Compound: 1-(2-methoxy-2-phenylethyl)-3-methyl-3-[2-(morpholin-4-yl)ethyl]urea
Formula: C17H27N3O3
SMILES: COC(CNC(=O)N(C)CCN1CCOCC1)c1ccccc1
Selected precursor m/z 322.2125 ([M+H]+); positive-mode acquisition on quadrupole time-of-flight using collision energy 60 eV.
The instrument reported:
| m/z | rel. int. |
|---|---|
| 203.1180 | 14 |
| 146.0605 | 8 |
| 130.0635 | 3 |
| 128.0503 | 100 |
| 118.0658 | 5 |
| 114.0922 | 33 |
| 103.0548 | 15 |
| 101.0393 | 8 |
| 91.0547 | 8 |
| 84.0811 | 3 |
| 77.0388 | 7 |
| 70.0655 | 6 |
CCS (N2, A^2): 173.6
